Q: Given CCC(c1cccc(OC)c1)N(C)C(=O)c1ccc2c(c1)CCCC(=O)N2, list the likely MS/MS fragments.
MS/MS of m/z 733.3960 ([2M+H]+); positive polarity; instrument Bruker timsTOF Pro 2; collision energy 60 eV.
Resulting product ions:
+++ over 30%: m/z 121.066 [C8H9O+], 149.097 [C10H13O+], 219.113 [C12H15N2O2+]
++ 5 to 30%: m/z 162.092 [C10H12NO+], 188.071 [C11H10NO2+]
+ up to 5%: m/z 361.155
